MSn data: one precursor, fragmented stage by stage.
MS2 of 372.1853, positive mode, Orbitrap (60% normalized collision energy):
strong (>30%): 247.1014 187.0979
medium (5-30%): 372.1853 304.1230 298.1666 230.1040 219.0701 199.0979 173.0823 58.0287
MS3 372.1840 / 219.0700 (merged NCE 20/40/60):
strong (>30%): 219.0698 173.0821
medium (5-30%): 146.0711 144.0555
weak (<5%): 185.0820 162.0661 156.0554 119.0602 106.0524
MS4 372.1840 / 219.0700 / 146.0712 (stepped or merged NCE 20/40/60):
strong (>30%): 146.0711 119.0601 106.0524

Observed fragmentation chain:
C19H26N5OS+, minus C9H15NO gives C10H11N4S+, minus C2H3NS gives C8H8N3+
Which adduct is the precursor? [M+H]+
Which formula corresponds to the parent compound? C19H25N5OS
In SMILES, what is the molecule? C1CCC(NC(=O)Cn2ccnc2-c2ccnc(N3CCSCC3)c2)C1
